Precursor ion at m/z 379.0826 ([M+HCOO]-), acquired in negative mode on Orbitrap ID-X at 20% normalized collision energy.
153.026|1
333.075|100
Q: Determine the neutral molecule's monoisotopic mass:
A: 334.0842
Q: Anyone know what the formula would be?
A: C16H10F4N4
Q: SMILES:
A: c1(Nc2cc(F)cc(F)c2)ccnc(Nc2cc(F)cc(F)c2)n1
